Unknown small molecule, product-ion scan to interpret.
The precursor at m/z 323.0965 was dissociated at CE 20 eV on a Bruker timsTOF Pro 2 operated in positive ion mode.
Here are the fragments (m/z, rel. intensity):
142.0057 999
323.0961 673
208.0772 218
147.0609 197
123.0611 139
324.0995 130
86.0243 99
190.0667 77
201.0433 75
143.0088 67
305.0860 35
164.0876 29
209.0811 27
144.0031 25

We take [M+H]+, so the intact neutral weighs 323.0965 - 1.0073 = 322.0892 Da.
10 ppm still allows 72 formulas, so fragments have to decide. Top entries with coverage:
C12H17F2N2O4P -0.5 ppm, 80%
C14H15FN4O2S -2.3 ppm, 80%
C16H16ClFN2O2 +2.5 ppm, 84%
C15H16FN2O3P +3.0 ppm, 84%
C14H12F2N4O3 +4.6 ppm, 80%
C16H16ClFN2O2 and C15H16FN2O3P explain the fragments about equally well. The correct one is C16H16ClFN2O2 (+2.5 ppm, RDBE 9).
Can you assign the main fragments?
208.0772 C11H11FNO2+, loss of C5H6ClN
201.0433 C8H10ClN2O2+, loss of C8H7F
190.0667 C11H9FNO+, loss of C5H8ClNO
147.0609 C10H8F+, loss of C6H9ClN2O2
142.0057 C6H5ClNO+, loss of C10H12FNO
123.0611 C8H8F+, loss of C8H9ClN2O2
86.0243 C3H4NO2+, loss of C13H13ClFN
Suggested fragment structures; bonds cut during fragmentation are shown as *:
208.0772 *C(=O)N1CC(O)CC1c1cccc(F)c1
201.0433 *C(O)CN(*)C(=O)c1cc(Cl)cn1C
190.0667 *C(=O)N1CC(*)CC1c1cccc(F)c1
142.0057 *C(=O)c1cc(Cl)cn1C
Confirmed: n1(C)cc(Cl)cc1C(=O)N1CC(O)CC1c1cccc(F)c1 (C16H16ClFN2O2).
